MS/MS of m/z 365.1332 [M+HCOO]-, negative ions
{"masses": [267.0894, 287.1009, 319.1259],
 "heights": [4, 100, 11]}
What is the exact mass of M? 320.1336. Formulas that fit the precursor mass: C11H24Cl2F2N4 (+1.2 ppm), C7H19F3N8OS (-1.5 ppm), C17H18F2N2O2 (+4.3 ppm), C16H20N2O5 (-6.9 ppm), C11H23F3N2O3S (-9.8 ppm); 47 CHNOPSFCl formulas within 10 ppm. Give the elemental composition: C17H18F2N2O2. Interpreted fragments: 319.1259 C17H17F2N2O2-; 287.1009 C16H13F2N2O-. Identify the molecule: 3-cyclopropyl-N-[1-(3,4-difluorophenyl)-2-methoxyethyl]-1H-pyrrole-2-carboxamide. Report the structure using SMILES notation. C(=O)(NC(COC)c1ccc(F)c(F)c1)c1[nH]ccc1C1CC1. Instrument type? Bruker timsTOF Pro 2. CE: 20 eV. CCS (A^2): 189.4.
